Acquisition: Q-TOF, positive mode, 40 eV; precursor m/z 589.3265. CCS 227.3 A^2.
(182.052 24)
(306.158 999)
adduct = [2M+Na]+
neutral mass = 283.1685
formula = C17H21N3O
rdbe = 9
